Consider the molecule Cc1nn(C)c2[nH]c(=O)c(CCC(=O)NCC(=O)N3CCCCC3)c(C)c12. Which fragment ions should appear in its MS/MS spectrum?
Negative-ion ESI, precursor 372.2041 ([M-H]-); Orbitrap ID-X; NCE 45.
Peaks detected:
-----
230.094, 100% [C12H12N3O2-]
243.125, 77% [C13H15N4O-]
215.070, 56%
202.099, 43% [C11H12N3O-]
188.083, 26% [C10H10N3O-]
176.083, 20% [C9H10N3O-]
228.078, 17% [C12H10N3O2-]
98.025, 16% [C4H4NO2-]
216.114, 15% [C12H14N3O-]
269.105, 10% [C14H13N4O2-]
214.099, 8% [C12H12N3O-]
352.178, 7%
-----
